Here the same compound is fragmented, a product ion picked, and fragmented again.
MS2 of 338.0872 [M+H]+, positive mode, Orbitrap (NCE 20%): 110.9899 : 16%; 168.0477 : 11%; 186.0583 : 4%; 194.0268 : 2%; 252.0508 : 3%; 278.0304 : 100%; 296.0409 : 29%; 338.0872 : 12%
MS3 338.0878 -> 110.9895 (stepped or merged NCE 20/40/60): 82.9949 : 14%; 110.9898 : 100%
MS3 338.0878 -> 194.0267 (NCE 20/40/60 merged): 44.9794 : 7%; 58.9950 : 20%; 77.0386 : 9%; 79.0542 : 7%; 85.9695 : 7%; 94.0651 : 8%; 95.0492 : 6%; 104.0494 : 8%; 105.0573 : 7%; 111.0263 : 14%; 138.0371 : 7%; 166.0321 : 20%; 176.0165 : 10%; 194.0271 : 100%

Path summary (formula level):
C16H20NO3S2+ -(C11H17NO2S)-> C5H3OS+
C16H20NO3S2+ -(C7H12OS)-> C9H8NO2S+
Question: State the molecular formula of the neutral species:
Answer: C16H19NO3S2
Question: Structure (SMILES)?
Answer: CCc1c(C)sc(NC(=O)c2cccs2)c1C(=O)OC(C)C
